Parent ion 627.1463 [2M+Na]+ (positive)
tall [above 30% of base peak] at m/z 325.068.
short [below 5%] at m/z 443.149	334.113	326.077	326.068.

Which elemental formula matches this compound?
C12H10F4N4O
Can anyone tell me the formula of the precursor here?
C24H20F8N8NaO2+
Q: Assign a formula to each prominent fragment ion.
325.068 C12H10F4N4NaO+
MS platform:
Bruker timsTOF Pro 2
Energy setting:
20 eV
Collision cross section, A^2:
223.8
